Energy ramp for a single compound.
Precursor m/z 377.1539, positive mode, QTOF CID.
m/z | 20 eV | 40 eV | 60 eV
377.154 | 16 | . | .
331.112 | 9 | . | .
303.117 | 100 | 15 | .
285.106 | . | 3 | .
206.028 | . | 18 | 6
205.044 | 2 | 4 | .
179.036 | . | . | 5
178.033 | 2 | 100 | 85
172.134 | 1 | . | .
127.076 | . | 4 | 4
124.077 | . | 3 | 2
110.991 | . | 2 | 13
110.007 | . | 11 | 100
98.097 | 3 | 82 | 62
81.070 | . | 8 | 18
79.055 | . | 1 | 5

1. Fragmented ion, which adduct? [M+H]+
2. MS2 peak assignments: 303.117 C16H19N2O2S+; 206.028 C10H8NO2S+; 178.033 C9H8NOS+; 98.097 C6H12N+; 81.070 C6H9+
3. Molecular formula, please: C19H24N2O4S
4. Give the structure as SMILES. CCOC(=O)C1(NC(=O)Cc2nc(-c3cccs3)oc2C)CCCCC1
